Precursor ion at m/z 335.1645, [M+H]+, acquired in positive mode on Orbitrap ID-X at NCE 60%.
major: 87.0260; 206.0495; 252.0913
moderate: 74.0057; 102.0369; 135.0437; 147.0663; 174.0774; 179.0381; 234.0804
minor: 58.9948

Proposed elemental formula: C15H22N6OS
Predicted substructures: amide; thioether; pyrazole; pyrimidine
Common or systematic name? N,N-DIETHYL-1-METHYL-4-(THIOMORPHOLIN-4-YL)-1H-PYRAZOLO[3,4-D]PYRIMIDINE-6-CARBOXAMIDE
Structure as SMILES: CCN(CC)C(=O)c1nc(N2CCSCC2)c2cnn(C)c2n1
